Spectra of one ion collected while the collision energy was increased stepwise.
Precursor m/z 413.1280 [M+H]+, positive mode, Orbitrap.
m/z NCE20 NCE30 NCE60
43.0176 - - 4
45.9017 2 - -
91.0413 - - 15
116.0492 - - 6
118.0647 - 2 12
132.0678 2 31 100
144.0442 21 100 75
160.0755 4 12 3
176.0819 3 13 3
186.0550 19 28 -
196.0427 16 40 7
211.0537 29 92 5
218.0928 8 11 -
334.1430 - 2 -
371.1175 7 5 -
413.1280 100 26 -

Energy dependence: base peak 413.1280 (C20H21N4O4S+) at low CE -> 132.0678 (C8H8N2+) at high CE.
1. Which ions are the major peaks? 211.0537 C9H11N2O2S+, 196.0427 C9H10NO2S+, 186.0550 C11H8NO2+, 176.0819 C9H10N3O+, 160.0755 C10H10NO+, 144.0442 C9H6NO+, 132.0678 C8H8N2+, 118.0647 C8H8N+
2. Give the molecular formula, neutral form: C20H20N4O4S
3. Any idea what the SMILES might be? CC(=NNC(=O)c1c(-c2ccccc2)noc1C)c1ccc(NS(C)(=O)=O)cc1
